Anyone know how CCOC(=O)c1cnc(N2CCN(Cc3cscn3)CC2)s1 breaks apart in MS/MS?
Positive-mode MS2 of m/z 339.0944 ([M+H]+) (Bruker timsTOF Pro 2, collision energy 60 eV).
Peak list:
Tall, over 30% | 98.0061 70.9951 171.0231 145.0071
Medium, 5 to 30% | 157.0073 129.9965 86.0058 127.0331 100.0219 101.0176 197.0391
Ion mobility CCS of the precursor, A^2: 183.7
